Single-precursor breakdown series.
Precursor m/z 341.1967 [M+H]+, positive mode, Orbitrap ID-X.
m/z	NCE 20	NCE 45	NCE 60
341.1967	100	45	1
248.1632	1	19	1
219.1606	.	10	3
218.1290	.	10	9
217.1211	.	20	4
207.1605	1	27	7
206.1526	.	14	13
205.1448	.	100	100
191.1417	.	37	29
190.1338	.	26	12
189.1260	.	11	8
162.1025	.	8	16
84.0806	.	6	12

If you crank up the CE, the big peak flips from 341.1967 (C19H25N4O2+) to 205.1448 (C11H17N4+).
Fragments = 207.1605 C11H19N4+; 206.1526 C11H18N4+; 205.1448 C11H17N4+; 191.1417 C11H17N3+; 190.1338 C11H16N3+; 189.1260 C11H15N3+; 162.1025 C9H12N3+; 84.0806 C5H10N+
Formula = C19H24N4O2
Smiles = Cc1cc(CNC(=O)COc2ccccc2)nc(N2CCCCC2)n1
